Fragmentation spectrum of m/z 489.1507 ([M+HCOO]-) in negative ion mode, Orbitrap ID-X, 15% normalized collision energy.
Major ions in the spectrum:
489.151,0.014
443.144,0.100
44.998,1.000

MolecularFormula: C21H19F3N6O2
Peak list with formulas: 443.144 C21H18F3N6O2-
Neutral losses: CH2O2 (formic acid from the adduct) to 443.144
IHD? 14
SMILES: c1ccc2c(=O)n(CC(=O)N3CC4CN(c5ccc(C(F)(F)F)cn5)CC4C3)cnc2n1
